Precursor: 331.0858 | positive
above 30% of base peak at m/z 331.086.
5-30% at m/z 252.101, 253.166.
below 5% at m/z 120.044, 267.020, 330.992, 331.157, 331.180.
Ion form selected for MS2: [M+H]+
Formulas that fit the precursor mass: C15H14N4O3S (-0.4 ppm), C15H20ClO4P (-0.8 ppm), C10H17F2N2O6P (-2.1 ppm), C12H12F2N4O5 (+2.9 ppm), C10H14F4N4O2S (+3.5 ppm); 42 CHNOPSFCl formulas within 5 ppm
Provide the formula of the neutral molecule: C15H14N4O3S
Ion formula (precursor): C15H15N4O3S+
Identify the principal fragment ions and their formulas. 252.101 C14H12N4O+
What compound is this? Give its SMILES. CS(=O)(=O)Nc1ccc(-c2nc(Cc3cccnc3)no2)cc1
Instrument: Orbitrap ID-X
Energy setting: 15% (normalized)
